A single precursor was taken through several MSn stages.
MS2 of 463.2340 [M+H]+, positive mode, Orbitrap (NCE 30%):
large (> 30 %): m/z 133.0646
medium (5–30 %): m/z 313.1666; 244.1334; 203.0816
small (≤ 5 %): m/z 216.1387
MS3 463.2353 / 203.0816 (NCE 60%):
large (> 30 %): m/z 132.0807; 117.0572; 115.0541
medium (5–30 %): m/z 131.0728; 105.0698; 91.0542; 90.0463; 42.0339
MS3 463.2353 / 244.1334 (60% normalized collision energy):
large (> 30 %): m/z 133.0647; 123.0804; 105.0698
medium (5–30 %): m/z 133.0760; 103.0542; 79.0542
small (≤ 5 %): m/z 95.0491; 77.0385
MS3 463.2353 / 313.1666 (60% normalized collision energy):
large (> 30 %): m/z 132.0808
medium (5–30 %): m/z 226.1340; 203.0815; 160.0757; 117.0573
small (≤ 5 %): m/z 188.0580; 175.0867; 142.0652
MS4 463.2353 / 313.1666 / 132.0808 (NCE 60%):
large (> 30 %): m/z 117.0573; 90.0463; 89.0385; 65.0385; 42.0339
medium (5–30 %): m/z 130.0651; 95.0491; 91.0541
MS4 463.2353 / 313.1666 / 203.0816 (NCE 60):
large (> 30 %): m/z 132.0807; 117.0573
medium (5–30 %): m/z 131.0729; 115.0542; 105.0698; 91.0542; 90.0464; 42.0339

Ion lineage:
C26H31N4O4+, minus C15H20N2O2 gives C11H11N2O2+
C26H31N4O4+, minus C11H13N3O2 gives C15H18NO2+
C26H31N4O4+, minus C9H10O2 gives C17H21N4O2+, minus C8H11N3O2 gives C9H10N+
C26H31N4O4+, minus C9H10O2 gives C17H21N4O2+, minus C6H10N2 gives C11H11N2O2+
{"formula": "C26H30N4O4", "smiles": "Cc1cc(C)cc(C(=O)N2CCCC(C(=O)NCc3cccc(C4(C)NC(=O)NC4=O)c3)C2)c1"}
